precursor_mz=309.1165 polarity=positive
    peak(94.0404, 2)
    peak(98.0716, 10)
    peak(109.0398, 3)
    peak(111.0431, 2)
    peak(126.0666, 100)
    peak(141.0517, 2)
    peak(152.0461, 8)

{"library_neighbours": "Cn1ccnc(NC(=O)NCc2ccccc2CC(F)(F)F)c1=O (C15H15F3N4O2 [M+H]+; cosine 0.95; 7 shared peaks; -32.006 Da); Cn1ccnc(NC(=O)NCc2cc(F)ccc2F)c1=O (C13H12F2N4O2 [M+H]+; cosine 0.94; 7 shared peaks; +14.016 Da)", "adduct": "[M+H]+", "formula": "C14H14F2N4O2", "precursor_ion": "C14H15F2N4O2+", "fragments": "152.0461 C6H6N3O2+, 126.0666 C5H8N3O+, 109.0398 C5H5N2O+, 98.0716 C4H8N3+", "groups": "urea, benzene ring, aryl fluoride", "smiles": "Cn1ccnc(NC(=O)NCCc2cc(F)cc(F)c2)c1=O", "instrument": "Bruker timsTOF Pro 2", "collision_energy": "40 eV", "ccs": "165.2"}
